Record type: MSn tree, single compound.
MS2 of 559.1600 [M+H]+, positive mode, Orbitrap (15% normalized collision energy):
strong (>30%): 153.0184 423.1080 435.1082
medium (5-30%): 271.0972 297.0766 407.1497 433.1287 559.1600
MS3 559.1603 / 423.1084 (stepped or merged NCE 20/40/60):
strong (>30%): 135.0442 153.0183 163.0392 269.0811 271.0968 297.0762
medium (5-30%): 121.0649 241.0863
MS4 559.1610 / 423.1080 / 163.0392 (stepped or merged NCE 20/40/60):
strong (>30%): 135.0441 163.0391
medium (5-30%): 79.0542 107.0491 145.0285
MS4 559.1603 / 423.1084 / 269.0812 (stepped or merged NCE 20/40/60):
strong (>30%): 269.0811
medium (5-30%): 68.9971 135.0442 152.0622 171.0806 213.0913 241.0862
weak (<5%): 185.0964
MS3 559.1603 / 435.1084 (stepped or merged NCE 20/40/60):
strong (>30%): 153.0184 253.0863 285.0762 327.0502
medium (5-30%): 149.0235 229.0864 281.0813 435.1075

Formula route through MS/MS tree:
C31H27O10+, minus C8H8O2 gives C23H19O8+, minus C14H12O5 gives C9H7O3+
C31H27O10+, minus C8H8O2 gives C23H19O8+, minus C7H6O4 gives C16H13O4+
C31H27O10+, minus C7H8O2 gives C24H19O8+
Give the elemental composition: C31H26O10. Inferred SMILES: COc1ccc(C2Oc3cc(O)cc(O)c3C(=O)C2c2c(O)cc3c(c2O)CC(O)C(c2ccc(O)cc2)O3)cc1.
